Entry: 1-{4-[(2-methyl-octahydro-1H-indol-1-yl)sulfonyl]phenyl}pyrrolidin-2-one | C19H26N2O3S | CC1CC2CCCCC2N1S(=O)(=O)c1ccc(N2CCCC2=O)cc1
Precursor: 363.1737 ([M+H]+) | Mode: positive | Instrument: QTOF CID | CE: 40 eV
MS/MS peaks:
67.054: 4 <C5H7+>, 79.055: 3 <C6H7+>, 81.070: 23 <C6H9+>, 96.082: 4 <C6H10N+>, 123.118: 6 <C9H15+>, 132.045: 2 <C8H6NO+>, 138.128: 5 <C9H16N+>, 160.077: 100 <C10H10NO+>, 176.071: 45, 188.082: 7, 224.038: 49 <C10H10NO3S+>, 226.036: 4, 241.064: 4 <C10H13N2O3S+>
CCS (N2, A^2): 185.6
